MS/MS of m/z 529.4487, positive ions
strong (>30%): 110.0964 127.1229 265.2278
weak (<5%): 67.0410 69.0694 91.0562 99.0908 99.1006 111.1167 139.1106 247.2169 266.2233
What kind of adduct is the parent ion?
[2M+H]+
Assigned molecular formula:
C16H28N2O
Identify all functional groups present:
amide, secondary amine, pyrrolidine
SMILES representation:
O=C(CC1CCCCCC1)N1CCC2(CCCN2)C1
Instrument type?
Bruker timsTOF Pro 2
CE:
60 eV
Collision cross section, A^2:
239.5
